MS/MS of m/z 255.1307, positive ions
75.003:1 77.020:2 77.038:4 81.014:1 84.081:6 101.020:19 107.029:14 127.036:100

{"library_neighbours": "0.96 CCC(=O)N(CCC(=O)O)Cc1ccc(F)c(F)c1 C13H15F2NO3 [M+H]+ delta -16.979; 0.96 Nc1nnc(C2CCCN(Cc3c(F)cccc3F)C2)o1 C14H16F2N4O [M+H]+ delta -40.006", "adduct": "[M+H]+", "neutral_mass": "254.1231", "candidate_formulas": "C13H16F2N2O (+1.4 ppm), C8H14N8O2 (-2.2 ppm), C12H21ClF2O (-5.8 ppm); 15 CHNOPSFCl formulas within 10 ppm", "formula": "C13H16F2N2O", "fragments": "127.036 C7H5F2+, 107.029 C7H4F+, 84.081 C5H10N+, 77.038 C6H5+", "diagnostic_ions": "77.038 = phenyl", "smiles": "NCC1CCN(C(=O)Cc2c(F)cccc2F)C1", "name": "1-[3-(aminomethyl)pyrrolidin-1-yl]-2-(2,6-difluorophenyl)ethan-1-one", "instrument": "Bruker timsTOF Pro 2", "collision_energy": "60 eV", "ccs": "153.2"}
